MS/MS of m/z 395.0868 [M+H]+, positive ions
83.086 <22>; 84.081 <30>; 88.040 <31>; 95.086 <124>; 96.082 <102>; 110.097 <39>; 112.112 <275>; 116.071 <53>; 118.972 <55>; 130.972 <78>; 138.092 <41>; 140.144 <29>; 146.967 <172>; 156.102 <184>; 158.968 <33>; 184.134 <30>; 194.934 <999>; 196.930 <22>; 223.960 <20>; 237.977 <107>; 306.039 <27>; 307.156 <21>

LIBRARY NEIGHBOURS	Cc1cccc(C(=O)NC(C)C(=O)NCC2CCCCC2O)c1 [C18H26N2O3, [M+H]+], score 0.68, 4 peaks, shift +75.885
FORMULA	C15H23ClN2O4S2
RDBE	5
SMILES	CCOC(=O)N1CCC(C(C)NS(=O)(=O)c2cc(C)c(Cl)s2)CC1
INSTRUMENT	Bruker timsTOF Pro 2
COLLISION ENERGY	40 eV
CCS	182.5
